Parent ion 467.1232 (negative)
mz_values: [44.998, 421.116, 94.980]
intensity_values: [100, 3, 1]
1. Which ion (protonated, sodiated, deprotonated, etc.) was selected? [M+HCOO]-
2. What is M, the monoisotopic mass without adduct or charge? 422.1254
3. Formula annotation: C21H18F4N2O3
4. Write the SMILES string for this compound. O=C1NCC2(CCN(C(=O)C(F)(F)c3cc(F)cc(F)c3)CC2)Oc2ccccc21
5. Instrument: Orbitrap ID-X
6. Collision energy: 20% (normalized)
